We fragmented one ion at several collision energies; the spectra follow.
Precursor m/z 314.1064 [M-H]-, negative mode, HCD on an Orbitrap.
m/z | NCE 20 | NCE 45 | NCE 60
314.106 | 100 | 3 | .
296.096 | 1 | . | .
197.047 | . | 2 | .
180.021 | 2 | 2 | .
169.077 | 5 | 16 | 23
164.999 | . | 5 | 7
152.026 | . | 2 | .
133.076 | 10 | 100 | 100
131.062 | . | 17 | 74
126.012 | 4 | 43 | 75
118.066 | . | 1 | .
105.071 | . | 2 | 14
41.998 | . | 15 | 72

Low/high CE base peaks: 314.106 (C17H17ClN3O-) / 133.076 (C8H9N2-).
Question: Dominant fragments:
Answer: 169.077 C11H9N2-, 133.076 C8H9N2-, 131.062 C8H7N2-, 126.012 C6H5ClN-, 105.071 C8H9-, 41.998 CNO-
Question: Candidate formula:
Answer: C17H18ClN3O
Question: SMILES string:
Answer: CC(=NNC(=O)C(C)Nc1cccc(Cl)c1)c1ccccc1
